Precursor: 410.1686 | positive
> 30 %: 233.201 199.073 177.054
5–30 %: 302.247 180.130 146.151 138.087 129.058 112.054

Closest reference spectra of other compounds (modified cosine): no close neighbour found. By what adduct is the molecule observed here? [M+H]+. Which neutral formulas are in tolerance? C20H22F3N3O3 (0.0 ppm), C18H27N5O2S2 (+1.7 ppm), C22H29Cl2NO2 (+9.3 ppm); 137 CHNOPSFCl formulas within 10 ppm. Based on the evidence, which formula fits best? C20H22F3N3O3. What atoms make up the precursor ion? C20H23F3N3O3+. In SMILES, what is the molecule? O=C(NCC1(c2ccc(C(F)(F)F)cc2)CC1)Nc1cc(C2CCOCC2)on1. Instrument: Bruker timsTOF Pro 2. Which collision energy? 40 eV. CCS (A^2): 261.8.
